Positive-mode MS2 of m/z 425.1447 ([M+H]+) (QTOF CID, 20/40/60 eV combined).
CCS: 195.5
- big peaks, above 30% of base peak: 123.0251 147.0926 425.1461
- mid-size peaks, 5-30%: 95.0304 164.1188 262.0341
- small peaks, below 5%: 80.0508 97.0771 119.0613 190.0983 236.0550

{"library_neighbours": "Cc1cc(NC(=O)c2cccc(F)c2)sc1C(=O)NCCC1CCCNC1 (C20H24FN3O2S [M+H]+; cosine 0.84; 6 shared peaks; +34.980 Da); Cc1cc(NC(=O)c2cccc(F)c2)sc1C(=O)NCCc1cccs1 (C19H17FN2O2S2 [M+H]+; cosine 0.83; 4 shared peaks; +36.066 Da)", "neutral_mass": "424.1369", "formula": "C22H21FN4O2S", "fragments": "262.0341 C13H9FNO2S+; 123.0251 C7H4FO+; 95.0304 C6H4F+", "smiles": "Cc1cc(NC(=O)c2cccc(F)c2)sc1C(=O)NCCc1cnc(C2CC2)nc1", "name": "N-[2-(2-cyclopropylpyrimidin-5-yl)ethyl]-5-(3-fluorobenzamido)-3-methylthiophene-2-carboxamide"}
